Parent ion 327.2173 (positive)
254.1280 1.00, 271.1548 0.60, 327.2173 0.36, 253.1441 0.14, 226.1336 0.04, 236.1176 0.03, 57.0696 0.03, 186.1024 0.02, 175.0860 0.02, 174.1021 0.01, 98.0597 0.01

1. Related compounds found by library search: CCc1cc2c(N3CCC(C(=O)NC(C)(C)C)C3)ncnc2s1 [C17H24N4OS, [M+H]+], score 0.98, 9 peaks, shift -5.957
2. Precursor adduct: [M+H]+
3. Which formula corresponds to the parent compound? C19H26N4O
4. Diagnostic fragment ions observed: 57.0696 = butyl cation
5. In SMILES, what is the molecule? Cc1cc(C)c2ccc(N3CCC(C(=O)NC(C)(C)C)C3)nc2n1
6. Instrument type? Orbitrap ID-X
7. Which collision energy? NCE 45
